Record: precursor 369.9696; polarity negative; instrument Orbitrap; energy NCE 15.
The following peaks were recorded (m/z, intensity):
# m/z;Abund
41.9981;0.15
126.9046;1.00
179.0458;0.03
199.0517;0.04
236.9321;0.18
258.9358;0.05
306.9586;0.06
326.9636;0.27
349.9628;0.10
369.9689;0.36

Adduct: [M-H]-
Formula: C9H11FIN3O4
Smiles: C1(O)C(CO)OC(n2cc(I)c(N)nc2=O)C1F
Name: Fiacitabine
